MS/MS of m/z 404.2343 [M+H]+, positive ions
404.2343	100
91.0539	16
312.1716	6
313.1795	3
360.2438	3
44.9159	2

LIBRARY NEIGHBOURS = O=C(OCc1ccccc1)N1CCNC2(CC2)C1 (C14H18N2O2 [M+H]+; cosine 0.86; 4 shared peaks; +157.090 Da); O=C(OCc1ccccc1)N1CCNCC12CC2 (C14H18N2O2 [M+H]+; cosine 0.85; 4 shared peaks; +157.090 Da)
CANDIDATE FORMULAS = C22H30FN3O3 (-0.2 ppm), C18H34F4NO2P (+1.7 ppm), C25H29N3O2 (+2.6 ppm); 32 CHNOPSFCl formulas within 5 ppm
FORMULA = C25H29N3O2
FRAGMENTS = 313.1795 C18H23N3O2+, 312.1716 C18H22N3O2+, 91.0539 C7H7+
DIAGNOSTIC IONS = 91.0539 = benzyl/tropylium
CLASS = Indoloquinolines
NAME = metergoline
SMILES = CN1CC(CNC(=O)OCc2ccccc2)CC2c3cccc4c3c(cn4C)CC21
INSTRUMENT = Orbitrap ID-X
COLLISION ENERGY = NCE 20%
